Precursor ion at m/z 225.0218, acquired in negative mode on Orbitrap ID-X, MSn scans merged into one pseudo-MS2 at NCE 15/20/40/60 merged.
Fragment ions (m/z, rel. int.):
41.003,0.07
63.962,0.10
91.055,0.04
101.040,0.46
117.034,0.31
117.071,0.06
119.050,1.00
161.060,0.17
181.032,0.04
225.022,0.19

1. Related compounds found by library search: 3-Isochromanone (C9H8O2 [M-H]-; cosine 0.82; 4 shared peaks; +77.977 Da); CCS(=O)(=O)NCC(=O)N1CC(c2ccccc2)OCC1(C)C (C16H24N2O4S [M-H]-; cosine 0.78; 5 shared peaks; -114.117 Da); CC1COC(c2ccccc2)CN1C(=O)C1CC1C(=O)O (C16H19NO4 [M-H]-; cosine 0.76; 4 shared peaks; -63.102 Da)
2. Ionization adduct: [M-H]-
3. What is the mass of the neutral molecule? 226.0300
4. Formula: C10H10O4S
5. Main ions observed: 161.060 C10H9O2-, 119.050 C8H7O-, 117.034 C8H5O-, 101.040 C8H5-, 63.962 O2S-
6. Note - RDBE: 6
7. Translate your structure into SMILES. c1cccc2c1S(=O)(=O)CC2CC(=O)O
